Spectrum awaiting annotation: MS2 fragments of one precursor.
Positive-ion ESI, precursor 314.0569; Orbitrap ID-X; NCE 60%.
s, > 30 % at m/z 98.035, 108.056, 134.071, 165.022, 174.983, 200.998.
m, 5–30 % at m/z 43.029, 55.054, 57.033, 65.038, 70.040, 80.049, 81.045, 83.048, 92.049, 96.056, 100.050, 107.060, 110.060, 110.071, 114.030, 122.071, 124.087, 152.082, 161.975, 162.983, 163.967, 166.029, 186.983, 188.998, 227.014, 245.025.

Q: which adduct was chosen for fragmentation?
[M+H]+
State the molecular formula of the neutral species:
C12H13Cl2N5O
Identify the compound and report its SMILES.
Clc1cnc(NCC2CCC(c3ncn[nH]3)O2)c(Cl)c1
